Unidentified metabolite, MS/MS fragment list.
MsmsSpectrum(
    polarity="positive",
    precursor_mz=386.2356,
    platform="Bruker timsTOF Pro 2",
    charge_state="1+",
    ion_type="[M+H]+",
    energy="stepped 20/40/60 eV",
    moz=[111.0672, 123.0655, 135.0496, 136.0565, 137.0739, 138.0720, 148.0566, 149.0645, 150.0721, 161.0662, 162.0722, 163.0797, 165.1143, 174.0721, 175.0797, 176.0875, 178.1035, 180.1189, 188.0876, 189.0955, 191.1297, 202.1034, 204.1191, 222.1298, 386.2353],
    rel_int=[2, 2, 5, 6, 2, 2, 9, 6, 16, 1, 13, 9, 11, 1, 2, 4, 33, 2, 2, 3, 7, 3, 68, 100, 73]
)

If [M+H]+ is correct, the neutral compound is 386.2356 - 1.0073 = 385.2283 Da.
41 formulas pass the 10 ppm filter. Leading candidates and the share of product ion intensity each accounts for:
C21H28FN5O +1.4 ppm, 97%
C18H29F2N5O2 -1.6 ppm, 96%
C18H32FN5OS -7.4 ppm, 95%
C18H29F2N5O2 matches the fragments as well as C21H28FN5O; still, the formula is C21H28FN5O (+1.4 ppm, RDBE 10).
Fragment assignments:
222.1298 C13H17FNO+, loss of C8H12N4
204.1191 C13H15FN+, loss of C8H14N4O
178.1035 C11H13FN+, loss of C10H16N4O
162.0722 C10H9FN+, loss of C11H20N4O
150.0721 C9H9FN+, loss of C12H20N4O
Bond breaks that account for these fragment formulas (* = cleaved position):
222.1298 *C(C)c1cc(F)ccc1N1CCC(O)CC1
204.1191 *C1CCN(c2ccc(F)cc2C(*)C)CC1
178.1035 *c1cc(F)ccc1N1CCC(*)CC1
Structure: CC(Nc1cc(NCC2CC2)ncn1)c1cc(F)ccc1N1CCC(O)CC1 (C21H28FN5O).
